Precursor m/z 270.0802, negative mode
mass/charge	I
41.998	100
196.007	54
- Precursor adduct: [M-H]-
- Predicted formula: C12H17NO4S
- Best-matching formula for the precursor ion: C12H16NO4S-
- Hydrogen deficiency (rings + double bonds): 5
- What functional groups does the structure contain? carboxylic acid, carbamate, thiophene
- Annotation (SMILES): c1sccc1C(CC(=O)O)NC(=O)OC(C)(C)C
- Instrument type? Orbitrap ID-X, MSn scans merged into one pseudo-MS2
- Which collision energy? stepped or merged NCE 15/20/40/60
